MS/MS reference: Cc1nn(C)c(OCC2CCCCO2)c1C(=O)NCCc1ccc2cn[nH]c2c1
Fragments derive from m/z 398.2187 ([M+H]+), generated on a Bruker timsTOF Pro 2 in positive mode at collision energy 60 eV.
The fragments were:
mass                      Relative intensity (%)
===================================================
71.0613                   3.7
77.0392                   4.8
79.0552                   21.8
81.0711                   20.8
91.0548                   7.0
97.0653                   14.1
99.0811                   5.0
113.0717                  100.0
117.0582                  5.1
118.0655                  15.7
125.0720                  3.8
133.0770                  31.0
139.0509                  36.1
141.0668                  26.0
145.0768                  62.2
162.1031                  15.7
CCS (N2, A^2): 194.3
